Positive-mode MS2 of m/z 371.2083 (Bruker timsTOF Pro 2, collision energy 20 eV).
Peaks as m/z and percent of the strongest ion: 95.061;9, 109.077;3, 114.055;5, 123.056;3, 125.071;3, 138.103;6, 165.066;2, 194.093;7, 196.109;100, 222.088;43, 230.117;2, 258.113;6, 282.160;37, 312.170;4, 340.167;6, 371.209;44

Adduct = [M+H]+
Formula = C20H26N4O3
Smiles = CCc1ccc(CC)c(NC(=O)C2OCC(=O)N(C)C2c2cnn(C)c2)c1
